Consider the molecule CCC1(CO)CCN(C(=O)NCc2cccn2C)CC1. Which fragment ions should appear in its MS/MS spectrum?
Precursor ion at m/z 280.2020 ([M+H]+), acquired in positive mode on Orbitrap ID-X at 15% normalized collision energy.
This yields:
(94.0651,48) <C6H8N+>
(126.1276,3) <C8H16N+>
(144.1383,5) <C8H18NO+>
(170.1176,100) <C9H16NO2+>
(199.1441,9) <C10H19N2O2+>
(280.2021,17) <C15H26N3O2+>
